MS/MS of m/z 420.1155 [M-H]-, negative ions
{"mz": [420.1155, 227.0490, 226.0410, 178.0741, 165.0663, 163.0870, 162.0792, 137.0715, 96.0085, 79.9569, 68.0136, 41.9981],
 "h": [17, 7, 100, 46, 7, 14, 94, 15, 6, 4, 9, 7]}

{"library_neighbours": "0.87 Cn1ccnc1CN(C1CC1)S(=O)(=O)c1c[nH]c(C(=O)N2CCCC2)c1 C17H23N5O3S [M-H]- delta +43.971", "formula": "C20H24ClN3O3S", "diagnostic_ions": "41.9981 = cyanate", "rdbe": "10", "smiles": "O=C(c1cc(S(=O)(=O)N2CCCC2Cc2ccccc2Cl)c[nH]1)N1CCCC1", "instrument": "Orbitrap ID-X", "collision_energy": "45% (normalized)"}
